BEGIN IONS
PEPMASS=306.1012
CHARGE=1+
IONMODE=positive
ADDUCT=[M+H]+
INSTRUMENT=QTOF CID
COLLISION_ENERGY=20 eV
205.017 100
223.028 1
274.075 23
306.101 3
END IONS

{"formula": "C15H16ClN3O2", "precursor_ion": "C15H17ClN3O2+", "fragments": "274.075 C14H13ClN3O+; 205.017 C10H6ClN2O+", "neutral_losses": "CH4O (methanol) to 274.075", "groups": "amide; methoxy; benzene ring; pyrazole; aryl chloride", "smiles": "COCC1(NC(=O)c2ccn(-c3ccc(Cl)cc3)n2)CC1"}
